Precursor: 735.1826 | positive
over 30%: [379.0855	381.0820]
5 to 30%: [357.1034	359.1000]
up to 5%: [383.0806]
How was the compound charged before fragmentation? [2M+Na]+. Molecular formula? C16H21ClN2O3S. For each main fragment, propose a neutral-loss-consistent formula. 379.0855 C16H21ClN2NaO3S+. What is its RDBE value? 7. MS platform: Bruker timsTOF Pro 2. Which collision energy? 40 eV. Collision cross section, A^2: 248.2.
